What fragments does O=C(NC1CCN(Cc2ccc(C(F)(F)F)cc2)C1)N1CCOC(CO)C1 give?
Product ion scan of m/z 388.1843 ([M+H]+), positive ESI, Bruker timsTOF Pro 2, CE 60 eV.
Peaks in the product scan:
m/e = 159.042 109.045 70.029 111.055
INTENSITY = 999 107 42 20
